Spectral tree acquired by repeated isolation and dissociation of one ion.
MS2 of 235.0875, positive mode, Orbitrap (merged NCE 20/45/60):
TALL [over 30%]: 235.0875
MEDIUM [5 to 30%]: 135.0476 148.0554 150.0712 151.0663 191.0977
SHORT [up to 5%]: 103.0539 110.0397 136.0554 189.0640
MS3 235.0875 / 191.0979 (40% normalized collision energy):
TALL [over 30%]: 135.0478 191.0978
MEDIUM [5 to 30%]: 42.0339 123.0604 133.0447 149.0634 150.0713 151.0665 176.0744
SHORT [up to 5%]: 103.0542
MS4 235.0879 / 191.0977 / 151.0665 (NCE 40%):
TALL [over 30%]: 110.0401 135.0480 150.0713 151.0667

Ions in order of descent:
C12H12FN2O2+, minus CO2 gives C11H12FN2+, minus C3H4 gives C8H8FN2+
ADDUCT: [M+H]+
FORMULA: C12H11FN2O2
SMILES: Cc1nn(-c2ccc(F)cc2)c(C)c1C(=O)O
